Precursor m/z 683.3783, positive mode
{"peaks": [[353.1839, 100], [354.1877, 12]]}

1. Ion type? [2M+Na]+
2. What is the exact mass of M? 330.1943
3. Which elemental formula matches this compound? C19H26N2O3
4. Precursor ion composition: C38H52N4NaO6+
5. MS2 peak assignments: 353.1839 C19H26N2NaO3+
6. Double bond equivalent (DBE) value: 8
7. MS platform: Bruker timsTOF Pro 2
8. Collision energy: 20 eV
9. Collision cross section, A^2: 264.7
